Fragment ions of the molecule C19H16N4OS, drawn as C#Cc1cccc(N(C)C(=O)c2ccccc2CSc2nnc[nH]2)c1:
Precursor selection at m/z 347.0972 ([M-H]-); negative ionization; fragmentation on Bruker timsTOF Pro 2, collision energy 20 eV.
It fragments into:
(70.9836 2)
(98.9899 100)
(99.9978 3) (C2H2N3S-)
(130.0660 19) (C9H8N-)
(189.0125 19)
(216.0233 36) (C10H6N3OS-)
(347.0975 97) (C19H15N4OS-)
Ion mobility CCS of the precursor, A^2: 180.9
